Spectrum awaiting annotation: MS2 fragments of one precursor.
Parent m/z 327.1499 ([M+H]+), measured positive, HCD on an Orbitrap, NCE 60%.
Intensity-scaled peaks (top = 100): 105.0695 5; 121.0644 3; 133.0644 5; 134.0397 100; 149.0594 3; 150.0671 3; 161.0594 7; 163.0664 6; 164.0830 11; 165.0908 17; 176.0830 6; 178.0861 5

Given [M+H]+, one obtains M = 327.1499 - 1.0073 = 326.1426 Da.
Formula: C19H19FN2O2, -1.3 ppm, RDBE 11 (one of 24 candidates at 5 ppm).
Fragment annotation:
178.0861 C10H12NO2+, loss of C9H8FN
176.0830 C11H12O2+, loss of C8H8FN2
165.0908 C10H13O2+, loss of C9H7FN2
164.0830 C10H12O2+, loss of C9H8FN2
163.0664 C9H8FN2+, loss of C10H12O2
161.0594 C10H9O2+, loss of C9H11FN2
134.0397 C8H5FN+, loss of C11H15NO2
133.0644 C9H9O+, loss of C10H11FN2O
105.0695 C8H9+, loss of C11H11FN2O2
Portions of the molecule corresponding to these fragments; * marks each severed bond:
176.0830 *CCc1cc(OC)c(OC)cc1C*
134.0397 *Cc1ccc(C#N)cc1F
It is 4-[(6,7-dimethoxy-1,2,3,4-tetrahydroisoquinolin-2-yl)methyl]-3-fluorobenzonitrile, C19H19FN2O2; SMILES string c1(F)cc(C#N)ccc1CN1CCc2cc(OC)c(OC)cc2C1.
